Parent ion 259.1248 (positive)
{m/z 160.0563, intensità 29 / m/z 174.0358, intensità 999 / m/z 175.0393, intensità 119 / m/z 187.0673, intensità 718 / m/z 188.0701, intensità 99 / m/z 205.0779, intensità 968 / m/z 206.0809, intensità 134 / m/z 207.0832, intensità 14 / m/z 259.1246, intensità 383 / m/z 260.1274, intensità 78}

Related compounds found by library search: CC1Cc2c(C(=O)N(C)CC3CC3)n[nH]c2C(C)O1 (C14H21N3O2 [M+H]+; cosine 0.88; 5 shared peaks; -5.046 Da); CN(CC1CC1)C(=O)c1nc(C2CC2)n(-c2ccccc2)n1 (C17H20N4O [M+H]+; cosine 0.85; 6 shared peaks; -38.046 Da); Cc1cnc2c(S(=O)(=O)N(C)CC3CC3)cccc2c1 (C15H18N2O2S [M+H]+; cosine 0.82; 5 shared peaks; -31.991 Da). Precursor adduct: [M+H]+. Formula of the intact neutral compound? C15H15FN2O. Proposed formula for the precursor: C15H16FN2O+. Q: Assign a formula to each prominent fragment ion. 205.0779 C11H10FN2O+, 187.0673 C11H8FN2+, 174.0358 C10H5FNO+. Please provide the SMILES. CN(CC1CC1)C(=O)c1cc(F)cc2cccnc12. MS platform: Bruker timsTOF Pro 2. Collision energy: 20 eV. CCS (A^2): 155.6.
